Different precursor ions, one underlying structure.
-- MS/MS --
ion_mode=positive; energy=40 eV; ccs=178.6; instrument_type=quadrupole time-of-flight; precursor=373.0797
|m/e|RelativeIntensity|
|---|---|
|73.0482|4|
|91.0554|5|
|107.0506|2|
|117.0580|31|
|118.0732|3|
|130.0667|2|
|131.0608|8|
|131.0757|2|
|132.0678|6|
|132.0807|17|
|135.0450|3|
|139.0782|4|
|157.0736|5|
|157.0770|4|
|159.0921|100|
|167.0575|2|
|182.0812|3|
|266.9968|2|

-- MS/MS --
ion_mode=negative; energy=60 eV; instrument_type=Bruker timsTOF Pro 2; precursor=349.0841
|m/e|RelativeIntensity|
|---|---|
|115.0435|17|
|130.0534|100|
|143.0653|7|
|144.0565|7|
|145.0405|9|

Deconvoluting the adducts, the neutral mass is 350.0905 from 373.0797 as [M+Na]+, 350.0914 from 349.0841 as [M-H]-.
Formula	C17H16F2N2O2S
Fragments	from the [M+Na]+ precursor, 159.0921 C10H11N2+; 132.0678 C8H8N2+; 131.0608 C8H7N2+
Smiles	CCN(c1ccc2[nH]ccc2c1)S(=O)(=O)Cc1c(F)cccc1F
